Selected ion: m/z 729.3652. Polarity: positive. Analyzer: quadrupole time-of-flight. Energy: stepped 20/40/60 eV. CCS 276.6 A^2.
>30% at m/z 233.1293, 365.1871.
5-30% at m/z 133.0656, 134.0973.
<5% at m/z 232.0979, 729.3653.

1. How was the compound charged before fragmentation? [2M+H]+
2. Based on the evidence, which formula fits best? C22H24N2O3
3. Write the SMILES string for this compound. Cc1cccc(N2CC(C(=O)NC3c4ccccc4CC3O)CC2=O)c1C
